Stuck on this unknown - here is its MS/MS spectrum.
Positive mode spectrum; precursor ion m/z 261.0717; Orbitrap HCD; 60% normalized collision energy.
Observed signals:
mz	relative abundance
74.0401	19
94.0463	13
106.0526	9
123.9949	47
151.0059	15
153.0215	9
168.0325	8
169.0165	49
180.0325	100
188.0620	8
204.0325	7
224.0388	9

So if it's [M+H]+, the molecule itself is 261.0717 - 1.0073 = 260.0644 Da.
Note: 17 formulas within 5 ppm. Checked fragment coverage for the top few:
C5H8F4N6O2 -0.2 ppm, 51%
C7H14F2N2O4S +0.7 ppm, 62%
C10H11ClF2N4 +1.5 ppm, 75%
C8H7F3N6O +4.2 ppm, 17%
With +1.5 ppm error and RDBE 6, C10H11ClF2N4 fits the fragments better than the alternatives.
Candidate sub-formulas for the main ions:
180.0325 C8H7ClN3+, loss of C2H5F2N
153.0215 C7H6ClN2+, loss of C3H6F2N2
151.0059 C7H4ClN2+, loss of C3H8F2N2
123.9949 C6H3ClN+, loss of C4H9F2N3
106.0526 C6H6N2+, loss of C4H6ClF2N2
94.0463 C3H6F2N+, loss of C7H6ClN3
74.0401 C3H5FN+, loss of C7H7ClFN3
Which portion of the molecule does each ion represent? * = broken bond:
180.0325 *CNc1nc(C)c(C#N)cc1Cl
153.0215 *c1nc(C)c(C#N)cc1Cl
151.0059 *c1nc(C)c(C#N)cc1Cl
123.9949 *c1cc(Cl)c(*)nc1C
Result: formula C10H11ClF2N4, SMILES Cc1nc(NCC(F)(F)CN)c(Cl)cc1C#N
